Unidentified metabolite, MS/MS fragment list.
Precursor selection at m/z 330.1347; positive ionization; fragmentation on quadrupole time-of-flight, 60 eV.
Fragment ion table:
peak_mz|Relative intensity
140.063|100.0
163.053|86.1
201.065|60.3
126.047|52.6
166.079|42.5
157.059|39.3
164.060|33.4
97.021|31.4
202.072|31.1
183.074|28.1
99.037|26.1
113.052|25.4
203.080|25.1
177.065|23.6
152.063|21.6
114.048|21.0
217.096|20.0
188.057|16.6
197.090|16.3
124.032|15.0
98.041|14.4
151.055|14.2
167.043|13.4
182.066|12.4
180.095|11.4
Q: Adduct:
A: [M+H]+
Q: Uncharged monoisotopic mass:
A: 329.1264
Q: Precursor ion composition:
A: C14H16F4N5+
Q: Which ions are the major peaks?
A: 201.065 C9H8F3N2+; 166.079 C8H9FN3+; 157.059 C7H7F2N2+; 140.063 C6H7FN3+; 126.047 C5H5FN3+
Q: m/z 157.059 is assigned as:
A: C7H7F2N2+
Q: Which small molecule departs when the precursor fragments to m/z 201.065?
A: C5H8FN3
Q: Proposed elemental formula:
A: C14H15F4N5
Q: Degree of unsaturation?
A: 8
Q: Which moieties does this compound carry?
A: piperidine; imidazole; pyrimidine; trifluoromethyl; aryl fluoride
Q: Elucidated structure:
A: Cn1cc(C(F)(F)F)nc1C1CCCN(c2ncc(F)cn2)C1
